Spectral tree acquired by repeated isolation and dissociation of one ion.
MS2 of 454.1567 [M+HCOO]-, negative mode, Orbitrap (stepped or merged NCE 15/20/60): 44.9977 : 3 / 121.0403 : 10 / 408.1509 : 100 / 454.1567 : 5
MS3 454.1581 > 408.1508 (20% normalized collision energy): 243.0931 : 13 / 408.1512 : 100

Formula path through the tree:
C24H22F2N3O4- -(CH2O2)-> C23H20F2N3O2-
1. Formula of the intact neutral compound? C23H21F2N3O2
2. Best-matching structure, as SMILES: Cc1cc(CNC(=O)c2cncc(C(=O)NCc3ccc(F)c(C)c3)c2)ccc1F
